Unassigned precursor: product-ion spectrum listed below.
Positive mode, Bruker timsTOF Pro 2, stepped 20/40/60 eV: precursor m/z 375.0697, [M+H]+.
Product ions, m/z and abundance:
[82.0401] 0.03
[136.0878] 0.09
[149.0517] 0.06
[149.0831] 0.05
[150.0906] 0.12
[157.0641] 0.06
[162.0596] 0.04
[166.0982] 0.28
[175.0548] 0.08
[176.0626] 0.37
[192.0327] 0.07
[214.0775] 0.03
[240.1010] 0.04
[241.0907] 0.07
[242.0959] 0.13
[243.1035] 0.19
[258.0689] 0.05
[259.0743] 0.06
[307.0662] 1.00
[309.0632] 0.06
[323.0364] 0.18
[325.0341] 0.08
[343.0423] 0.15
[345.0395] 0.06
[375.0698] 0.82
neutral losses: CH4O (methanol) to 343.0423
formula: C14H16ClFN4O3S
smiles: S(=O)(=O)(NC1CCCn2nc(COC)nc21)c1c(F)cccc1Cl
